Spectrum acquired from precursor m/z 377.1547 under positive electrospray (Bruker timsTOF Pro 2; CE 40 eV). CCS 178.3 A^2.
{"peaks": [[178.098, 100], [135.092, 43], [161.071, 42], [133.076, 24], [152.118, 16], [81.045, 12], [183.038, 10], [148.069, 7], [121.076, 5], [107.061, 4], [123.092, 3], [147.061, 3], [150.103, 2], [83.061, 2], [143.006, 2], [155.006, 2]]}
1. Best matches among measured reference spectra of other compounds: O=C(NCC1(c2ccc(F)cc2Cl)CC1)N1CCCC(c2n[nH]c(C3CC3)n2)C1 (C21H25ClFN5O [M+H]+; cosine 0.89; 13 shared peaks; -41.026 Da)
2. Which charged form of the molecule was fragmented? [M+H]+
3. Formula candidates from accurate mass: C19H22ClFN4O (+2.1 ppm), C19H24F4OS (-2.6 ppm), C12H18F6N6O (+7.4 ppm), C20H25O5P (+9.2 ppm); 111 CHNOPSFCl formulas within 10 ppm
4. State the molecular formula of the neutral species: C19H22ClFN4O
5. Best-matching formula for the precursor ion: C19H23ClFN4O+
6. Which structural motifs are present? urea; benzene ring; piperidine; pyrazole; aryl fluoride; aryl chloride
7. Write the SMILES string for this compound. O=C(NCC1(c2ccc(F)cc2Cl)CC1)N1CCCC(c2ccn[nH]2)C1
